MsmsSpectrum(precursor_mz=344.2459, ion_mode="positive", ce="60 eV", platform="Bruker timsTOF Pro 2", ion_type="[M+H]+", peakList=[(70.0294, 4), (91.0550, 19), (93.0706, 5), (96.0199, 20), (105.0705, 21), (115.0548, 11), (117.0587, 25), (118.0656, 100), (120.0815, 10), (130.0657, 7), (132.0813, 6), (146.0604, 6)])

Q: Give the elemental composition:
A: C19H29N5O
Q: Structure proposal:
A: CC(C)N(C)Cc1ccccc1CNC(=O)c1cn(C(C)(C)C)nn1
